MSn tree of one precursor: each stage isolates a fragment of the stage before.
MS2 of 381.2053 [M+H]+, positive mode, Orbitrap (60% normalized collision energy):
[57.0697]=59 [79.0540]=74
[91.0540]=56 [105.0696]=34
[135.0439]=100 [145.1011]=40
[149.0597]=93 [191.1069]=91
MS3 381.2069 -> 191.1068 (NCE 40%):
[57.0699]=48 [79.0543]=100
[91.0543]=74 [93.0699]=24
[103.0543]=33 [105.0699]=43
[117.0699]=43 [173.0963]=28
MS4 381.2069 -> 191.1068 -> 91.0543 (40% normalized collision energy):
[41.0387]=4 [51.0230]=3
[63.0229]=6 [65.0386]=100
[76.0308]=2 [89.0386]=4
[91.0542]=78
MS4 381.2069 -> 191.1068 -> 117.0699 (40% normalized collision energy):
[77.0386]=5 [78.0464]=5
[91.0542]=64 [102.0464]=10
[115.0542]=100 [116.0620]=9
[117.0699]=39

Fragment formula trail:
C24H29O4+ -(C12H14O2)-> C12H15O2+ -(C5H8O2)-> C7H7+
C24H29O4+ -(C12H14O2)-> C12H15O2+ -(C3H6O2)-> C9H9+
{"formula": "C24H28O4", "class": "Organoheterocyclic compounds > Dihydrofurans > Furanones", "name": "Levistilide A", "smiles": "CCCC=C1OC(=O)C2=C1CCC1C3C=C4C(=O)OC(=CCCC)C4(CC3)C21"}
